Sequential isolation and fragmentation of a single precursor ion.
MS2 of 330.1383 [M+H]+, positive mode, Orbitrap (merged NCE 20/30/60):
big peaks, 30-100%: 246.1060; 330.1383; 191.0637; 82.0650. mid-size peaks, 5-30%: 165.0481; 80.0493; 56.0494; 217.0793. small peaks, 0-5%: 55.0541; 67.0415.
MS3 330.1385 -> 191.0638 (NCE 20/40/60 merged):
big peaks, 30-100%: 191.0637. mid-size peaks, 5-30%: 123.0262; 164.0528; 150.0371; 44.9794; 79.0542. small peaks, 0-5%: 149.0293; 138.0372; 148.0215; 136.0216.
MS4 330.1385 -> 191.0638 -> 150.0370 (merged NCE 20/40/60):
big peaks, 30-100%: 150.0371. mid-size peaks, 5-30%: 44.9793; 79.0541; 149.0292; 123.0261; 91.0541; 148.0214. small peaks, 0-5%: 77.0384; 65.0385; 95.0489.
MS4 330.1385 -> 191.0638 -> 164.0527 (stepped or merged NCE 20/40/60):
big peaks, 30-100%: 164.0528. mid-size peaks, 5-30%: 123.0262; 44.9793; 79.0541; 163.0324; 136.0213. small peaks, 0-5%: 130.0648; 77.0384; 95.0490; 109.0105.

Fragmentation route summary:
C16H20N5OS+ -(C6H9N3O)-> C10H11N2S+ -(C2H3N)-> C8H8NS+
C16H20N5OS+ -(C6H9N3O)-> C10H11N2S+ -(CHN)-> C9H10NS+
FORMULA	C16H19N5OS
SMILES	n1nc(C)oc1CN1CCN(c2nc3c(C)cccc3s2)CC1
